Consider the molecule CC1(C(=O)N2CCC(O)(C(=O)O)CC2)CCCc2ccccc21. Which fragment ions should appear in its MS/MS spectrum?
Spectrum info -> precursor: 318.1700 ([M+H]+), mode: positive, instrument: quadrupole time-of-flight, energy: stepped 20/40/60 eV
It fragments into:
- dominant: 145.102 [C11H13+] 318.171 [C18H24NO4+]
- intermediate: 117.070 [C9H9+] 91.055 [C7H7+] 146.082 [C6H12NO3+] 130.078 [C10H10+] 105.070 [C8H9+]
- minor: 115.055 [C9H7+] 143.086 [C11H11+] 116.062 [C9H8+] 129.070 [C10H9+]
